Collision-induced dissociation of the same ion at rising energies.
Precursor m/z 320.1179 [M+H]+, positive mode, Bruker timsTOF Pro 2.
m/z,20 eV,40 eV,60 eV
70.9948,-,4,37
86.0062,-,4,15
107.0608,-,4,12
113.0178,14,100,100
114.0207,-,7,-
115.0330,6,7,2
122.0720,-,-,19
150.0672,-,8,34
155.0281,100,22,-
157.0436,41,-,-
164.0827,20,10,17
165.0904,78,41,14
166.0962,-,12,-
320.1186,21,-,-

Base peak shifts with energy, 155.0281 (C6H7N2OS+) first, then 113.0178 (C4H5N2S+) at the top of the ramp.
Assign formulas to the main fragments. 164.0827 C8H10N3O+; 157.0436 C6H9N2OS+; 155.0281 C6H7N2OS+; 150.0672 C7H8N3O+; 122.0720 C6H8N3+; 113.0178 C4H5N2S+; 107.0608 C6H7N2+; 86.0062 C3H4NS+. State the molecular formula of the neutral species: C14H17N5O2S. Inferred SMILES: CC(=O)Nc1nc(CN2CCc3nn(C)c(=O)cc3C2)cs1. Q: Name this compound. N-[4-({2-methyl-3-oxo-2H,3H,5H,6H,7H,8H-pyrido[4,3-c]pyridazin-6-yl}methyl)-1,3-thiazol-2-yl]acetamide.
